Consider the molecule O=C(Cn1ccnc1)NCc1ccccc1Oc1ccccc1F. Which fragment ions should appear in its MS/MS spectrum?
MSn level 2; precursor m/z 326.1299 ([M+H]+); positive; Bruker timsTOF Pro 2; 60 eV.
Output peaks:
<Mz>69.0455 77.0389 81.0447 127.0549 133.0460 151.0555 152.0628 153.0705 171.0619 173.0766 181.0656 183.0616 186.0479 199.0556 201.0710 212.0629</Mz>
<i>0.175 0.061 0.072 0.057 0.051 0.153 1.000 0.919 0.074 0.100 0.172 0.324 0.113 0.154 0.110 0.048</i>
